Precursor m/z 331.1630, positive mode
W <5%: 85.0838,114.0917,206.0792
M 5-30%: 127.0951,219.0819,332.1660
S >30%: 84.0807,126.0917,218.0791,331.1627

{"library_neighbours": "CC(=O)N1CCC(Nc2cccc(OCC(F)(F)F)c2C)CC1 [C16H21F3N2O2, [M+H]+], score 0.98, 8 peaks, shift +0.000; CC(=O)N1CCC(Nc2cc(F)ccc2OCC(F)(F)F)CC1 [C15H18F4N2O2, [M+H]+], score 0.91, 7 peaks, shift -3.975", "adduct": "[M+H]+", "formula": "C16H21F3N2O2", "smiles": "CC(=O)N1CCC(Nc2ccc(C)cc2OCC(F)(F)F)CC1", "instrument": "Bruker timsTOF Pro 2", "collision_energy": "20 eV", "ccs": "170.4"}
